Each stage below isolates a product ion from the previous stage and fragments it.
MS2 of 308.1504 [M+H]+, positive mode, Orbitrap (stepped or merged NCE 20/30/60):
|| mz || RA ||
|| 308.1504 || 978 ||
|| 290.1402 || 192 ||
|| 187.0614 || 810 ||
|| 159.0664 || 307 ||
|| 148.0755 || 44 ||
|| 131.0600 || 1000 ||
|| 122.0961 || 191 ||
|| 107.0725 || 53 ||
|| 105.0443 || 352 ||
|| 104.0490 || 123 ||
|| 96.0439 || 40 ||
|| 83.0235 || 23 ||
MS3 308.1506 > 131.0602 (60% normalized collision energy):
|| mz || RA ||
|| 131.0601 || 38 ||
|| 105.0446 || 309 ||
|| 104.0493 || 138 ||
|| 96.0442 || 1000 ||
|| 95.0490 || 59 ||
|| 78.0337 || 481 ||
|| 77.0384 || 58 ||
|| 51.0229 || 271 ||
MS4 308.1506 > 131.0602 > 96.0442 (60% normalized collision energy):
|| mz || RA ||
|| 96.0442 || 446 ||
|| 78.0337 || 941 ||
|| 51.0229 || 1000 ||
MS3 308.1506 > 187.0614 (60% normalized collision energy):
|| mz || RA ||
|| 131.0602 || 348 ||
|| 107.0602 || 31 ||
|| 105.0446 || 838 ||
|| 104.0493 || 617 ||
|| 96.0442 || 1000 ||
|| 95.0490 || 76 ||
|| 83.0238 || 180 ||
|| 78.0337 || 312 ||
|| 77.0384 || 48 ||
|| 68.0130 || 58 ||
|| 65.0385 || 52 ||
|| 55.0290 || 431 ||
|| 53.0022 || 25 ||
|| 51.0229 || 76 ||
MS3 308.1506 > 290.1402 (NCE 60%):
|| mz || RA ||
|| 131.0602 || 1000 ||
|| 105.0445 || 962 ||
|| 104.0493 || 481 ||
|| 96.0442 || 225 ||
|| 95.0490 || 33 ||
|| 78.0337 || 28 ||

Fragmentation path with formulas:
C17H18N5O+ -(C8H11N)-> C9H7N4O+
C17H18N5O+ -(H2O)-> C17H16N5+
Question: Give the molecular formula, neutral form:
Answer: C17H17N5O
Question: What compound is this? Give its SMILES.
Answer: Cc1cc(C)cc(NC(=O)Cc2nc(-c3ccccn3)n[nH]2)c1
Question: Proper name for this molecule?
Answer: N~1~-(3,5-DIMETHYLPHENYL)-2-[3-(2-PYRIDYL)-1H-1,2,4-TRIAZOL-5-YL]ACETAMIDE
